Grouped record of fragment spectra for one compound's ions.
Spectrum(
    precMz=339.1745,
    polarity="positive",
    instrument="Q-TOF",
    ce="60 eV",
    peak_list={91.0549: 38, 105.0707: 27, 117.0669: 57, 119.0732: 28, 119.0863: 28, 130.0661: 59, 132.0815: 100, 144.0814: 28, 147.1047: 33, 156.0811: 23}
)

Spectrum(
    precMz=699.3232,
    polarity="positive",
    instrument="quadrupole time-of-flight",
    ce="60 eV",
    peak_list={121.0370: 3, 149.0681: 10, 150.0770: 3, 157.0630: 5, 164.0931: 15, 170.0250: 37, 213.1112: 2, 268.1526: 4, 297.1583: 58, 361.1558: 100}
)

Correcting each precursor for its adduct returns 338.1672 from 339.1745 as [M+H]+, 338.1670 from 699.3232 as [2M+Na]+.
FORMULA: C17H26N2O3S
FRAGMENTS: from the [2M+Na]+ precursor, 361.1558 C17H26N2NaO3S+; 170.0250 C5H9NNaO2S+; 157.0630 C9H10NaO+; 149.0681 C6H10N2NaO+; 121.0370 C4H6N2NaO+
SMILES: CCc1ccc(C2CN(C(=O)NC(C)CS(C)=O)CCO2)cc1
